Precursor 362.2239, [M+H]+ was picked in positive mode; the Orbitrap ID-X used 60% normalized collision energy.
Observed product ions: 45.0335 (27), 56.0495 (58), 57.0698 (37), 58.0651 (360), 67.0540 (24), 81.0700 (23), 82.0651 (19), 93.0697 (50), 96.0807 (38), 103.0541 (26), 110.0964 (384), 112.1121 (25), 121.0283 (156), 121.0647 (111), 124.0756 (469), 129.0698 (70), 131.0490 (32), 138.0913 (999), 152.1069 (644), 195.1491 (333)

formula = C20H28FN3O2
smiles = N1(C2CCN(C(C)C(=O)N(C)Cc3cccc(F)c3)CC2)CCCC1=O
